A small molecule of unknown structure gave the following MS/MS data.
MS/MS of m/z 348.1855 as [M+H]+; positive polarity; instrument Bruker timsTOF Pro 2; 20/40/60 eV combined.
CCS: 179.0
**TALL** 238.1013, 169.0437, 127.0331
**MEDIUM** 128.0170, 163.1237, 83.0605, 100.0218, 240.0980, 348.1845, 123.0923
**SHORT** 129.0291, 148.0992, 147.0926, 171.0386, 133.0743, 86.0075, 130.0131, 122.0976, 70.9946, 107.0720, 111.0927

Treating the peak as [M+H]+ leaves a neutral of 348.1855 - 1.0073 = 347.1782 Da.
Accurate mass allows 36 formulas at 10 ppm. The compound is C17H25N5OS (+0.7 ppm, 8 rings plus double bonds).
Explaining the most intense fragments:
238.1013 C11H16N3OS+, loss of C6H10N2
169.0437 C7H9N2OS+, loss of C10H17N3
163.1237 C10H15N2+, loss of C7H11N3OS
148.0992 C9H12N2+, loss of C8H14N3OS
127.0331 C5H7N2S+, loss of C12H19N3O
123.0923 C7H11N2+, loss of C10H15N3OS
100.0218 C4H6NS+, loss of C13H20N4O
Each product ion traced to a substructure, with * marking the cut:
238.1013 *C1CCCN1Cc1csc(N(C)C(C)=O)n1
169.0437 *Cc1csc(N(C)C(C)=O)n1
163.1237 *CCCC(*)c1c(C)nn(C)c1C
148.0992 *CCC(*)c1c(C)nn(C)c1C
Taken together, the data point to CC(=O)N(C)c1nc(CN2CCCC2c2c(C)nn(C)c2C)cs1 (C17H25N5OS).
